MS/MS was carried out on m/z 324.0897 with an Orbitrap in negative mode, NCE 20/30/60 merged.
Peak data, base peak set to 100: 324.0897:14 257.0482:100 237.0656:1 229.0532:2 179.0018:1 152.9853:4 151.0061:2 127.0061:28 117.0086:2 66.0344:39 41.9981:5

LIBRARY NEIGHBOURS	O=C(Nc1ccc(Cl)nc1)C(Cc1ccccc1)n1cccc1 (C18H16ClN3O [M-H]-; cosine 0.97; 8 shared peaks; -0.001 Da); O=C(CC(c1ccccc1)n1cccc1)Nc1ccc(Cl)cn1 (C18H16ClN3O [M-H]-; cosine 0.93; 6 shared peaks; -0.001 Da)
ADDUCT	[M-H]-
FORMULA	C18H16ClN3O
PRECURSOR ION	C18H15ClN3O-
FRAGMENTS	257.0482 C14H10ClN2O-, 127.0061 C5H4ClN2-, 66.0344 C4H4N-
DIAGNOSTIC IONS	41.9981 = cyanate
SMILES	Clc1ccc(NC(=O)C(Cc2ccccc2)n2cccc2)nc1
